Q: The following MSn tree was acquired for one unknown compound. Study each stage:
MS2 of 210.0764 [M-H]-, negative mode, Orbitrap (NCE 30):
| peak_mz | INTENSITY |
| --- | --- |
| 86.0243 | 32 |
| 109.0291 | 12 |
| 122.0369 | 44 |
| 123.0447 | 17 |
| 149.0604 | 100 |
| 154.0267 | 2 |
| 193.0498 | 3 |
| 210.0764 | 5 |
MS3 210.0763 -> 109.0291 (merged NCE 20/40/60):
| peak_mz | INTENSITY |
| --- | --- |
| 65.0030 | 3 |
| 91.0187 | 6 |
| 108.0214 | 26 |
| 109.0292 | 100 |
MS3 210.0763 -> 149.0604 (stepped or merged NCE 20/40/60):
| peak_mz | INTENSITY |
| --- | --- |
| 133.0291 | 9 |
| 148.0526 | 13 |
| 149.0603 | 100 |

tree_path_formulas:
C10H12NO4- -(C4H7NO2)-> C6H5O2-
C10H12NO4- -(CH3NO2)-> C9H9O2-
Formula	C10H13NO4
Class	Phenylpropanoic acids
Name	methyldopa
Smiles	C(c1ccc(O)c(O)c1)C(C)(N)C(=O)O
